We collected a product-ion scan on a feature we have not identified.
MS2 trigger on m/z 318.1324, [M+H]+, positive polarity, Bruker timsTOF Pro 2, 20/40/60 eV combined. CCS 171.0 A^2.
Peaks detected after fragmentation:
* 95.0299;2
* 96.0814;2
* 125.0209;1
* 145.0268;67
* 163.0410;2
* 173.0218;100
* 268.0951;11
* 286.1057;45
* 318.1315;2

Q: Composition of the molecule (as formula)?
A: C15H18F3NO3
Q: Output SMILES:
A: COC1(CO)CCN(C(=O)c2cccc(C(F)(F)F)c2)CC1
